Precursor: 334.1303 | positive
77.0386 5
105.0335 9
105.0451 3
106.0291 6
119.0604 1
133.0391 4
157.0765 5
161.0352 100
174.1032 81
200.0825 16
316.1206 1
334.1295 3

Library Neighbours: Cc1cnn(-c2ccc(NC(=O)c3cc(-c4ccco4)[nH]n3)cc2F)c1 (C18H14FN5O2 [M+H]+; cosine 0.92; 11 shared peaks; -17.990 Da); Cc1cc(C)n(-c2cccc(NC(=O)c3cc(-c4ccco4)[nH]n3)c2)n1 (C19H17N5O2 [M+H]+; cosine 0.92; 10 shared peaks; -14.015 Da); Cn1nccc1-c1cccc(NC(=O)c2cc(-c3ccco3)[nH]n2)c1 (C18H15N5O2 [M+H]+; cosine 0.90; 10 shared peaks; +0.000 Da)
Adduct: [M+H]+
Candidate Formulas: C15H24FNO2S2 (-0.7 ppm), C18H15N5O2 (+1.3 ppm), C14H24Cl2F3N (-2.3 ppm), C14H23NO6S (-4.8 ppm); 57 CHNOPSFCl formulas within 10 ppm
Formula: C18H15N5O2
Fragments: 200.0825 C11H10N3O+; 174.1032 C10H12N3+; 161.0352 C8H5N2O2+; 105.0335 C7H5O+; 77.0386 C6H5+
Diagnostic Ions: 77.0386 = phenyl
Smiles: c1ccc(-c2cc(C(=O)Nc3cccc(-c4ncc(C)[nH]4)c3)n[nH]2)o1
Instrument: Bruker timsTOF Pro 2
Collision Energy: 40 eV
Ccs: 188.0
